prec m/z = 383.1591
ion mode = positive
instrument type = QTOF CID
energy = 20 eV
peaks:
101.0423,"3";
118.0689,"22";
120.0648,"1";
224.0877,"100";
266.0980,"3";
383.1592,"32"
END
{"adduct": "[M+H]+", "candidate_formulas": "C14H25ClF2N6S (+0.1 ppm), C22H23FN2OS (+0.8 ppm), C17H18F4N6 (-2.8 ppm), C17H18N8O3 (+4.3 ppm), C16H28ClFN2O3S (+6.6 ppm); 108 CHNOPSFCl formulas within 10 ppm", "formula": "C22H23FN2OS", "smiles": "c1(CCC(=O)NC2CCSCC2)c(-c2ccccc2)[nH]c2ccc(F)cc12"}
